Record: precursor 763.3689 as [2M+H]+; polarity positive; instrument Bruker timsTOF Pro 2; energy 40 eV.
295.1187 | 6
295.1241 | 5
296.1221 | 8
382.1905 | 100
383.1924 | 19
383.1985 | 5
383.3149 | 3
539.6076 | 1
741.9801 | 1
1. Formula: C20H23N5O3
2. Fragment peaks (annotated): 295.1187 C16H15N4O2+
3. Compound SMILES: Cc1ccc(NC(=O)c2cnc(C3CC3)nc2N)cc1C(=O)N1CCOCC1
